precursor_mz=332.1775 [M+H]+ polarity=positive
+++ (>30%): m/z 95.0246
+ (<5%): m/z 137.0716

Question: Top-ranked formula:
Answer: C18H22FN3O2
Question: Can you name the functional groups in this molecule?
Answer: urea, benzene ring, pyridine, aryl fluoride
Question: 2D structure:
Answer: C(=O)(NCC(C)Oc1ccc(F)cc1)N(C)C(C)c1ccncc1
Question: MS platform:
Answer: Bruker timsTOF Pro 2
Question: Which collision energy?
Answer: 60 eV
Question: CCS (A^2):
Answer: 180.1
